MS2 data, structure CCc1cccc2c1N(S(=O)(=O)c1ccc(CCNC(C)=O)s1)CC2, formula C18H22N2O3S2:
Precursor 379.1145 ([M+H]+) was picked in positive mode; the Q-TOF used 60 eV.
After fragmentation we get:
[105.071, 3] [C8H9+],[117.058, 8] [C8H7N+],[118.066, 8] [C8H8N+],[132.081, 100] [C9H10N+],[146.097, 16] [C10H12N+],
[147.105, 43] [C10H13N+]
